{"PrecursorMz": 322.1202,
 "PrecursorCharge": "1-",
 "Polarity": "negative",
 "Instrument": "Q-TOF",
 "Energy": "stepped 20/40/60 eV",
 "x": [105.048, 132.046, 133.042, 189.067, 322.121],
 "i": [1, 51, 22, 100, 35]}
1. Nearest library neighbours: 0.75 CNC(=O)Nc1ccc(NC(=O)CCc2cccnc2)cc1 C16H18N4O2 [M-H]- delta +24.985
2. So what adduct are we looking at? [M-H]-
3. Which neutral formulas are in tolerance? C11H23ClN5O2P (-1.0 ppm), C18H17N3O3 (+1.5 ppm), C12H18N7O2P (+4.7 ppm); 43 CHNOPSFCl formulas within 10 ppm
4. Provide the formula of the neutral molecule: C18H17N3O3
5. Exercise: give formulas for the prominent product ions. 189.067 C10H9N2O2-; 133.042 C7H5N2O-; 132.046 C8H6NO-
6. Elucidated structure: N(C(=O)CC)c1ccc(NC(=O)c2cc3nc(C)ccc3o2)cc1
